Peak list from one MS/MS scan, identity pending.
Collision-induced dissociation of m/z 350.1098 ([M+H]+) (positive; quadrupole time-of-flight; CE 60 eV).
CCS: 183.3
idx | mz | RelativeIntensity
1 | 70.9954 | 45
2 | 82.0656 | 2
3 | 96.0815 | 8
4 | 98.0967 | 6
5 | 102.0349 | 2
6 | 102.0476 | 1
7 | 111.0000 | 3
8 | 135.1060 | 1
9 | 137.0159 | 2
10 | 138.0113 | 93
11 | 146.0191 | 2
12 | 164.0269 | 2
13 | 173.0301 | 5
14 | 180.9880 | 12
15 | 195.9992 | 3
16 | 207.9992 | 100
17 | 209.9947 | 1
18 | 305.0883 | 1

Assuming [M+H]+, what neutral mass results? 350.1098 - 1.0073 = 349.1025 Da.
Mass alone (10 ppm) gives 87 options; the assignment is C17H20ClN3OS, error +2.8 ppm, RDBE 9.
So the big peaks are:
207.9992 C10H7ClNS+, loss of C7H14N2O
173.0301 C10H7NS+, loss of C7H14ClN2O
111.0000 C6H4Cl+, loss of C11H17N3OS
98.0967 C6H12N+, loss of C11H9ClN2OS
96.0815 C6H10N+, loss of C11H11ClN2OS
Fragmentation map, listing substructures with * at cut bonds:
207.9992 *Cc1csc(-c2ccc(Cl)cc2)n1
173.0301 *Cc1csc(-c2ccc(*)cc2)n1
111.0000 *c1ccc(Cl)cc1
98.0967 *N1CCCCC1(*)C
Here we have 1-{[2-(4-chlorophenyl)-1,3-thiazol-4-yl]methyl}-2-methylpiperidine-2-carboxamide, C17H20ClN3OS, whose SMILES is c1cc(Cl)ccc1-c1nc(CN2CCCCC2(C)C(N)=O)cs1.
